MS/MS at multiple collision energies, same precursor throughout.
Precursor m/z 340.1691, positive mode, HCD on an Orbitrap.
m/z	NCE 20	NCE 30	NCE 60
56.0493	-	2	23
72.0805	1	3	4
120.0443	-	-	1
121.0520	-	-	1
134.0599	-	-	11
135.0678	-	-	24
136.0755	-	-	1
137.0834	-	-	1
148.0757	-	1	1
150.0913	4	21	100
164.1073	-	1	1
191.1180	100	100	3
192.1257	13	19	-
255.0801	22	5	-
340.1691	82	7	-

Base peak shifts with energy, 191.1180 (C11H15N2O+) first, then 150.0913 (C9H12NO+) at the top of the ramp.
Name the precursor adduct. [M+H]+
Best-fit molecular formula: C16H25N3O3S
Compound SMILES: COc1ccccc1N1CCN(S(=O)(=O)N2CCC(C)C2)CC1
